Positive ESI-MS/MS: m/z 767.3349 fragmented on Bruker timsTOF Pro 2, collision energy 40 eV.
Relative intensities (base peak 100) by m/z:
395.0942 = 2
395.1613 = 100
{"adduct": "[2M+Na]+", "formula": "C20H25ClN4O", "precursor_ion": "C40H50Cl2N8NaO2+", "groups": "amide, tertiary amine, benzene ring, pyrrolidine, imidazole, aryl chloride", "smiles": "Cn1ccnc1C1CN(CCc2ccc(Cl)cc2)CC1NC(=O)C1CC1", "name": "N-[(3S,4R)-1-[2-(4-chlorophenyl)ethyl]-4-(1-methyl-1H-imidazol-2-yl)pyrrolidin-3-yl]cyclopropanecarboxamide"}
